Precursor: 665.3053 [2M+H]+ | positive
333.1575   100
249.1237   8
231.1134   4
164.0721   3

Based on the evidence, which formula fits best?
C16H20N4O4
Which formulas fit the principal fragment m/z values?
249.1237 C13H17N2O3+, 231.1134 C13H15N2O2+, 164.0721 C9H10NO2+
Anyone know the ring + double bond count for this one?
9
Proposed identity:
4-[(2R,4R)-4-hydroxy-2-(3-methyl-1,2,4-oxadiazol-5-yl)pyrrolidine-1-carbonyl]-6-(propan-2-yl)pyridin-2-ol
2D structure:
Cc1noc(C2CC(O)CN2C(=O)c2cc(O)nc(C(C)C)c2)n1
Instrument:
Bruker timsTOF Pro 2
Energy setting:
40 eV
Collision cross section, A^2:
252.3
